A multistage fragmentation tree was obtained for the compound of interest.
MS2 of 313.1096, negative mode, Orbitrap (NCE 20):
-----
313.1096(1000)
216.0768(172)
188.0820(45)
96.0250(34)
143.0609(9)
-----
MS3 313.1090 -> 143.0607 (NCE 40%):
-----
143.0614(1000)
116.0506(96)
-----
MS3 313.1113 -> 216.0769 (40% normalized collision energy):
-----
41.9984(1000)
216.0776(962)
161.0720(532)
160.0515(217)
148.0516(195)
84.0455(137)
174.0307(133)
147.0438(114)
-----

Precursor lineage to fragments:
C16H14FN4O2- -(C7H7FN2O2)-> C9H7N2-
C16H14FN4O2- -(C5H4FN)-> C11H10N3O2-
Q: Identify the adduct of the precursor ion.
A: [M-H]-
Q: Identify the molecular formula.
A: C16H15FN4O2
Q: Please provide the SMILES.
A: c1ncc(C(=O)NCc2cncc(N3CCCC3=O)c2)cc1F
